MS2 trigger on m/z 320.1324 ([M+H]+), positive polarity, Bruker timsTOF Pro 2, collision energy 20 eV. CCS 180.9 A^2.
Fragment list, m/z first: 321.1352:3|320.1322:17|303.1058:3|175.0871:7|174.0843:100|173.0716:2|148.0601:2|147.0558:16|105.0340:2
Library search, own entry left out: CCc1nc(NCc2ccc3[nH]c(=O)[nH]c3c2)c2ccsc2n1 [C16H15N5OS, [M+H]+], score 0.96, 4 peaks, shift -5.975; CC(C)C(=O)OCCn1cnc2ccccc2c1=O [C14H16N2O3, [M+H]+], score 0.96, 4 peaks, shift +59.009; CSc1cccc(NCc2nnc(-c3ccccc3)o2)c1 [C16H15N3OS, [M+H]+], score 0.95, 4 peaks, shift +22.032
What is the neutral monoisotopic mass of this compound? 319.1245
Possible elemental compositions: C17H19ClFN3 (-0.1 ppm), C15H15F2N5O (+2.1 ppm), C18H14FN5 (+5.6 ppm), C13H25Cl2F2NO (-9.4 ppm); 41 CHNOPSFCl formulas within 10 ppm
Elemental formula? C15H15F2N5O
Which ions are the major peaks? 303.1058 C15H13F2N4O+; 174.0843 C7H10F2N3+; 147.0558 C8H7N2O+
Parent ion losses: H3N (ammonia) to 303.1058
Suggested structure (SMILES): CC(Nc1cnn(CC(F)F)c1)c1nnc(-c2ccccc2)o1
Name: 1-(2,2-difluoroethyl)-N-[1-(5-phenyl-1,3,4-oxadiazol-2-yl)ethyl]-1H-pyrazol-4-amine
